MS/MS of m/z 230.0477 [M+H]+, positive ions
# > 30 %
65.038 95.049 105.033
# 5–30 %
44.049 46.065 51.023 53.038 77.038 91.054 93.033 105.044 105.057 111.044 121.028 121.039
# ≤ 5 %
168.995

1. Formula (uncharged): C9H11NO4S
2. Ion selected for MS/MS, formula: C9H12NO4S+
3. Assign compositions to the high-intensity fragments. 121.028 C7H5O2+, 105.033 C7H5O+, 95.049 C6H7O+
4. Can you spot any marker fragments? 105.033 = benzoyl; 77.038 = phenyl
5. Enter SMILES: CN(C)S(=O)(=O)c1ccccc1C(=O)O
6. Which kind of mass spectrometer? Orbitrap ID-X
7. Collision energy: NCE 60
